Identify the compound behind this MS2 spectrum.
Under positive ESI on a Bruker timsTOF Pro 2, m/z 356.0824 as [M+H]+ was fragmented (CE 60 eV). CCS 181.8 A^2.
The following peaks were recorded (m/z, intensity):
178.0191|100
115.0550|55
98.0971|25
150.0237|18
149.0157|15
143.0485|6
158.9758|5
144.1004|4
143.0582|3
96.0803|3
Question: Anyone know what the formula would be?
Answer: C17H19Cl2NO3
Question: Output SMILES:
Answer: CC1CCC(C(=O)O)CN1C(=O)C1CC1c1ccc(Cl)cc1Cl
